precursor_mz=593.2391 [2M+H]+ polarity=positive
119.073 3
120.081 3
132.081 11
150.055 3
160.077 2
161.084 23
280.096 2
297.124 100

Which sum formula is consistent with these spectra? C17H16N2O3
2D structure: NC(=O)c1ccc(OCC(=O)N2CCc3ccccc32)cc1
Instrument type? Bruker timsTOF Pro 2
Which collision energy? 20/40/60 eV combined
CCS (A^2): 221.5
